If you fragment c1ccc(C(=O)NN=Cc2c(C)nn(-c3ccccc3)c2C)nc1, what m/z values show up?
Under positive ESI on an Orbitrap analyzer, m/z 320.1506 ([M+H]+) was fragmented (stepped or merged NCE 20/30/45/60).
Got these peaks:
320.150:100%
198.102:46%
173.107:8%
157.076:3%
152.118:3%
142.052:4%
130.065:3%
124.039:7%
123.055:17%
121.076:5%
118.065:55%
105.044:5%
96.044:20%
95.049:10%
78.033:5%
77.038:8%
